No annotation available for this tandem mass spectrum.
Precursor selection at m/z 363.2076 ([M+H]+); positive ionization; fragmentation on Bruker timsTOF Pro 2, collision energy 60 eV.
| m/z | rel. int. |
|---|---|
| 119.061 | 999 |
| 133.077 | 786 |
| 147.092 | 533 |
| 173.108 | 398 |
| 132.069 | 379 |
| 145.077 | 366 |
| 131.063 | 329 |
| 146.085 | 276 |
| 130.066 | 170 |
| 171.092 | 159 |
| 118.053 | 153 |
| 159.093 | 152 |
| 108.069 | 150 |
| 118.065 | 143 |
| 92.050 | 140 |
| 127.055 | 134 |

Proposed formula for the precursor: C23H27N2O2+. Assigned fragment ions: 173.108 C11H13N2+; 147.092 C9H11N2+; 133.077 C8H9N2+; 132.069 C8H8N2+; 119.061 C7H7N2+. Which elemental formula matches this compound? C23H26N2O2. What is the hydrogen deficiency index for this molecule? 12. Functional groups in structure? alcohol, aniline nitrogen, benzene ring, piperidine. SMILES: OC1CCN(c2ccccc2NCCOc2ccc3ccccc3c2)CC1. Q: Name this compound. 1-(2-{[2-(naphthalen-2-yloxy)ethyl]amino}phenyl)piperidin-4-ol.
